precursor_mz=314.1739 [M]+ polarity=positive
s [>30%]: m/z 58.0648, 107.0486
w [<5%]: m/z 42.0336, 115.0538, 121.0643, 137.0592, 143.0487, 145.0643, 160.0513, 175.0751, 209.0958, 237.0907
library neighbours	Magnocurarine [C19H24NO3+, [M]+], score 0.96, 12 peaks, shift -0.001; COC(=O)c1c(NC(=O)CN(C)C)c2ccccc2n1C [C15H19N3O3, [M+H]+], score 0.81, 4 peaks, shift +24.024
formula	C19H24NO3+
fragments	121.0643 C8H9O+, 115.0538 C9H7+, 107.0486 C7H7O+, 58.0648 C3H8N+
class	Isoquinolines and derivatives
np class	Alkaloids > Tyrosine alkaloids
smiles	COc1cc2c(cc1O)CC[N+](C)(C)C2Cc1ccc(O)cc1
name	Lotusine
reported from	Nelumbo nucifera, Magnolia officinalis
instrument	Orbitrap ID-X
collision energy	NCE 60
